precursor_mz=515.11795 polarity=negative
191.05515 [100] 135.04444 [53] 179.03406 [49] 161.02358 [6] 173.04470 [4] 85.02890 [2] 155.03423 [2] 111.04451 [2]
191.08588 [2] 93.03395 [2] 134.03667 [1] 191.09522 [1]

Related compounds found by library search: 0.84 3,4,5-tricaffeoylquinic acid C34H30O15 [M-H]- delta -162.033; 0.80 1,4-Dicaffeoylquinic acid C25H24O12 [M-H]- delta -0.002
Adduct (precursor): [M-H]-
What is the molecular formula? C25H24O12
Annotate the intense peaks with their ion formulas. 191.05515 C7H11O6-; 179.03406 C9H7O4-; 173.04470 C7H9O5-; 161.02358 C9H5O3-; 135.04444 C8H7O2-
Which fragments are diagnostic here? 191.05515 = quinate; 179.03406 = caffeate
Compound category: Organooxygen compounds / Alcohols and polyols
Biosynthetic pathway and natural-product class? Shikimates and Phenylpropanoids / Phenylpropanoids (C6-C3) / Cinnamic acids and derivatives
Name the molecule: Dicaffeoylquinic acid
2D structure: O=C(C=Cc1ccc(O)c(O)c1)OC1CC(O)(C(=O)O)CC(OC(=O)C=Cc2ccc(O)c(O)c2)C1O
Common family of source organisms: Asteraceae
Instrument: Orbitrap ID-X
Which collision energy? NCE 60%
